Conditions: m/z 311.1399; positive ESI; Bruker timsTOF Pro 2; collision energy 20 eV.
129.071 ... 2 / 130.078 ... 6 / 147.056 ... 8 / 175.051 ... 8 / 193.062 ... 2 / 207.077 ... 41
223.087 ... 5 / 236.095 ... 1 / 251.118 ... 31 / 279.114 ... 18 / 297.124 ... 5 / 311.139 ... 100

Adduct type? [M+H]+. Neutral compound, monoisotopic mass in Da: 310.1317. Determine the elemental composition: C18H18N2O3. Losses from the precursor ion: CH4O (methanol) to 279.114. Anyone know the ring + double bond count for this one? 11. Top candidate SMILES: COC(=O)c1ccc(C(=O)NC2CCC2c2ccccc2)cn1.
